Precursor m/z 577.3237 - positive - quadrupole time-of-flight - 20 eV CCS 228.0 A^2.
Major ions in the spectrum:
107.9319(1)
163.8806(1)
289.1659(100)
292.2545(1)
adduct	[2M+H]+
formula	C15H20N4O2
precursor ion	C30H41N8O4+
